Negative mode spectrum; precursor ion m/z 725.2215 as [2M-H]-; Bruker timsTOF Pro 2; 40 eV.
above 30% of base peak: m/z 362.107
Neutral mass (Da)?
363.1140
What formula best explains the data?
C18H21NO5S
Label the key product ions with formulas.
362.107 C18H20NO5S-
